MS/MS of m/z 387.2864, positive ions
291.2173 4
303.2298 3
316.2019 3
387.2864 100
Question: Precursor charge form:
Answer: [M+H]+
Question: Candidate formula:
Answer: C21H34N6O
Question: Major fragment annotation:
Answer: 316.2019 C16H24N6O+; 303.2298 C16H27N6+; 291.2173 C16H27N4O+
Question: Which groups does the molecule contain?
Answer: pyrrolidine; pyrazole
Question: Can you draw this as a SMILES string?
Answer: Cc1cc(C)n(Cc2nnc(N3CCC(C(C)(C)C)C3)n2CC2CCCO2)n1
Question: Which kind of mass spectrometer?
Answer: Orbitrap ID-X
Question: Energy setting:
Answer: NCE 20%
